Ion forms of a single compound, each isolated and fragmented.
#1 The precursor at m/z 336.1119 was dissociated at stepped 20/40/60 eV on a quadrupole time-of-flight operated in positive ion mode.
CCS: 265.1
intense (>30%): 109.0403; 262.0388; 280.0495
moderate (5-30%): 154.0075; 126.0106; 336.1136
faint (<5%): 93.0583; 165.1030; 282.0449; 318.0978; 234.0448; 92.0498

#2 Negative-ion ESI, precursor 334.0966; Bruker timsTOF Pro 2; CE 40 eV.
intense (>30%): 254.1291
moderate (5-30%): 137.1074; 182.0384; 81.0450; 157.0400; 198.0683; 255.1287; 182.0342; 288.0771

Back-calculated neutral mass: 335.1046 from 336.1119 as [M+H]+; 335.1039 from 334.0966 as [M-H]-.
Elemental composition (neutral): C16H18ClN3O3
Top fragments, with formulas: from the [M-H]- precursor, 254.1291 C15H16N3O-, 137.1074 C8H13N2-, 81.0450 C4H5N2-
Resolved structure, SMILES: C(=O)(Nc1ccc(Cl)c(C(=O)O)c1)c1cnn(C(C)(C)C)c1C
